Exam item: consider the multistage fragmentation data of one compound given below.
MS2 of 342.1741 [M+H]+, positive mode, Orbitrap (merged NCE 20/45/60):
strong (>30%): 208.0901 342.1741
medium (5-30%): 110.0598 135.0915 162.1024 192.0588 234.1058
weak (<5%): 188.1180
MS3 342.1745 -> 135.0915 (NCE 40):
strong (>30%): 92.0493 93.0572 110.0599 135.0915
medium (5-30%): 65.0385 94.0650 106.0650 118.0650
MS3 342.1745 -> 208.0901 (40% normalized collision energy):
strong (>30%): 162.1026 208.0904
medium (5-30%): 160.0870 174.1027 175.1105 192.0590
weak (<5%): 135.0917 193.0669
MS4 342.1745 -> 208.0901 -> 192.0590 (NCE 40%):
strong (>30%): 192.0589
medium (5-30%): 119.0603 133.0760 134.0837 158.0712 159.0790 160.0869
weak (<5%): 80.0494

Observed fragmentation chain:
C18H24N5S+ -(C10H13N3S)-> C8H11N2+
C18H24N5S+ -(C8H10N2)-> C10H14N3S+ -(CH4)-> C9H10N3S+
What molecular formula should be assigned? C18H23N5S. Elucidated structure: CSc1nc(C2CC2)cc(N2CCN(Cc3ccccn3)CC2)n1.
